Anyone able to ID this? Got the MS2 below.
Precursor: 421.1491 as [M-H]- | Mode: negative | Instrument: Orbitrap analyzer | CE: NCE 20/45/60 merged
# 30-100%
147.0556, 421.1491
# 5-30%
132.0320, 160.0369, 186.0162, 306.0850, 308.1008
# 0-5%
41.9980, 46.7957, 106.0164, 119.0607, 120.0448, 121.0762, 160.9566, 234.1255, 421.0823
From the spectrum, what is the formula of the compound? C20H21F3N4O3. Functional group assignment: amide, benzene ring, morpholine, pyrazole, trifluoromethyl. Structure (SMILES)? O=C(Cn1nc(C(=O)N2CCOCC2)cc1C1CC1)Nc1cccc(C(F)(F)F)c1.
